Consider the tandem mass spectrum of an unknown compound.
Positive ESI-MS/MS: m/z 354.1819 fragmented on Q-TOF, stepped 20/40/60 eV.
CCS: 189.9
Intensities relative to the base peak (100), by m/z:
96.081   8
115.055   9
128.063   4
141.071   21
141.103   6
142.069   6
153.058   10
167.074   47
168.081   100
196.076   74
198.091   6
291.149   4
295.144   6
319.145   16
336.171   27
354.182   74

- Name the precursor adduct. [M+H]+
- Which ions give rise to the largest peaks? 336.171 C20H22N3O2+, 319.145 C20H19N2O2+, 295.144 C18H19N2O2+, 196.076 C13H10NO+, 168.081 C12H10N+, 167.074 C12H9N+, 153.058 C11H7N+, 96.081 C6H10N+
- What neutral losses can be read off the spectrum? H2O (water) to 336.171
- Candidate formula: C20H23N3O3
- How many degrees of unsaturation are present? 11
- Moieties: amide; alcohol; benzene ring; pyridine; piperidine
- Write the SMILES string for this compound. Cc1cccc(-c2cncc(C(=O)N3CCCC(O)(CC(N)=O)C3)c2)c1
